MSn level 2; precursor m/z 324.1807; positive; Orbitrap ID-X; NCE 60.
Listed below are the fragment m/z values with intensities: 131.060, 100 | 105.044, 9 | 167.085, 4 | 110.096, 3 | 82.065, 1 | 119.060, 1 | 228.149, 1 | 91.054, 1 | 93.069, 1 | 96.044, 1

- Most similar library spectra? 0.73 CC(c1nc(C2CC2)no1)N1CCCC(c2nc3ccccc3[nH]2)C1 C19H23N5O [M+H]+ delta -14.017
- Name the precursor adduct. [M+H]+
- What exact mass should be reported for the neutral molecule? 323.1746
- what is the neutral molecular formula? C18H21N5O
- Assign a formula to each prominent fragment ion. 131.060 C8H7N2+, 105.044 C6H5N2+
- What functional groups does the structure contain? tertiary amine, pyridine, piperidine, imidazole
- Propose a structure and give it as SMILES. c1ccn2cc(CN3CCC(COc4cnccn4)CC3)nc2c1
